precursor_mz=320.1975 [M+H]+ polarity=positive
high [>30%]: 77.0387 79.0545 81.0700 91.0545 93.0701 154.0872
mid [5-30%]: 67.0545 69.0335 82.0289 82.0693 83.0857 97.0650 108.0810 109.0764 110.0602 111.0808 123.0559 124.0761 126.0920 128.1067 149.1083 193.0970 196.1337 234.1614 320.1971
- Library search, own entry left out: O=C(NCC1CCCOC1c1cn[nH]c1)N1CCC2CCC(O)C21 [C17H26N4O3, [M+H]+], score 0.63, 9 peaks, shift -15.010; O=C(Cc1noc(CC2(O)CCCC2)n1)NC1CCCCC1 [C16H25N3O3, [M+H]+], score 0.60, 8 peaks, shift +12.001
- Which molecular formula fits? C17H25N3O3
- Which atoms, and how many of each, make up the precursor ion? C17H26N3O3+
- Annotated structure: Cc1c(C2OCCC2C(=O)N2CC3(CCCOC3)C2)cnn1C
- Instrument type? Bruker timsTOF Pro 2
- CE: 40 eV
- CCS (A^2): 182.9
